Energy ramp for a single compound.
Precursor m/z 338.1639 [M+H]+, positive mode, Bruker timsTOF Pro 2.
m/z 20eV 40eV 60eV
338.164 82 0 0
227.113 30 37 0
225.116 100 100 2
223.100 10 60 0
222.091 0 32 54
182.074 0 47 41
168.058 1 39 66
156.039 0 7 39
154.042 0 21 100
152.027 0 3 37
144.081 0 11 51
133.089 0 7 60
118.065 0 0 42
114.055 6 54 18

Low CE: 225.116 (C12H18ClN2+) most intense. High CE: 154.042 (C8H9ClN+) most intense.
fragments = 225.116 C12H18ClN2+, 223.100 C12H16ClN2+, 182.074 C10H13ClN+, 168.058 C9H11ClN+, 154.042 C8H9ClN+, 152.027 C8H7ClN+, 144.081 C10H10N+, 133.089 C9H11N+
formula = C17H24ClN3O2
smiles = CCNC(=O)CC(=O)N1CCCN(c2cccc(Cl)c2C)CC1
